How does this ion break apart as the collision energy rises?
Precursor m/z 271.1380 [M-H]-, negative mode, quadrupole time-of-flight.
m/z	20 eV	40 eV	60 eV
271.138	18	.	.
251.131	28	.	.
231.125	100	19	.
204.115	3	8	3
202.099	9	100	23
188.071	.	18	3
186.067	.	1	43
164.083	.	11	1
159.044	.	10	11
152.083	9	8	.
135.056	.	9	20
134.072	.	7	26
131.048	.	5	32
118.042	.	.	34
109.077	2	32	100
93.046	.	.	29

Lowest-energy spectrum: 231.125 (C12H15N4O-) on top. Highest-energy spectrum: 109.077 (C6H9N2-) on top.
Can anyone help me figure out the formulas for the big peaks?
251.131 C12H16FN4O-; 231.125 C12H15N4O-; 202.099 C11H12N3O-; 188.071 C9H8N4O-; 164.083 C8H10N3O-; 159.044 C8H5N3O-; 135.056 C7H7N2O-; 134.072 C7H8N3-
What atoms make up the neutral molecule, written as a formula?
C12H18F2N4O
In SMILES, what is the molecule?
CC(C)c1cc(C(=O)NC2CNCCC2(F)F)n[nH]1
